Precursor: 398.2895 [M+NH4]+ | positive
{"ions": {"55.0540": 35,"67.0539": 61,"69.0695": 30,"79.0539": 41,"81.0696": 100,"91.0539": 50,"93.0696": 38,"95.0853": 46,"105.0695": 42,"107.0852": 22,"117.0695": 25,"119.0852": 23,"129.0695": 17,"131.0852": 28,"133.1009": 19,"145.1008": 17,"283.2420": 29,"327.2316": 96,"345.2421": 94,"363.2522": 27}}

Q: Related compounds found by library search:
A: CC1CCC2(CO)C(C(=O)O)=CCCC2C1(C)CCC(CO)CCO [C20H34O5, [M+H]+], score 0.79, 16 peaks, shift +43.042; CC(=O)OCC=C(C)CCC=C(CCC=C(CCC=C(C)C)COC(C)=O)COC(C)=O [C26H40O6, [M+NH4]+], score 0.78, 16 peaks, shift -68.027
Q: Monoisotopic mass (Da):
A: 380.2563
Q: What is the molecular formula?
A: C22H36O5
Q: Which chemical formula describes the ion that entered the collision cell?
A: C22H40NO5+
Q: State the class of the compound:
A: Fatty Acyls / Fatty acids and conjugates
Q: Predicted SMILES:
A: CCCCC(C)CC(O)C=CC1C(O)CC(=O)C1CCCCC=CC(=O)O
Q: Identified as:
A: Limaprost
Q: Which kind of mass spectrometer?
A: Orbitrap ID-X, MSn scans merged into one pseudo-MS2
Q: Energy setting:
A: stepped or merged NCE 15/20/40/60
